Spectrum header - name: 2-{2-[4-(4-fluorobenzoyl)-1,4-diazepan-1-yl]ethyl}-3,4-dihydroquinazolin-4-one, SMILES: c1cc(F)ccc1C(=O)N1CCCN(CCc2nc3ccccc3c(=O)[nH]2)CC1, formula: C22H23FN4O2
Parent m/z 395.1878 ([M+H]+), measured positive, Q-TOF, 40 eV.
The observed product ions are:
192.083;100% [C11H11FNO+] 123.025;16% [C7H4FO+] 235.125;11% [C13H16FN2O+] 180.083;8% [C10H11FNO+]
